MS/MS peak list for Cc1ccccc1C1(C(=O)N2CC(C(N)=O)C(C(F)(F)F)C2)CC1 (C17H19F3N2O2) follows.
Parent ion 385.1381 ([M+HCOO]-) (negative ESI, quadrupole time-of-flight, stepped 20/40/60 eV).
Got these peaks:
strong (>30%): 319.126 [C17H17F2N2O2-] 299.120 [C17H16FN2O2-] 279.113 [C15H14F3N2-] 174.093 [C11H12NO-]
medium (5-30%): 339.133 [C17H18F3N2O2-] 279.122 112.021 [C5H3FNO-] 92.014 [C5H2NO-]
weak (<5%): 320.135 121.039 [C6H5N2O-]
CCS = 181.1
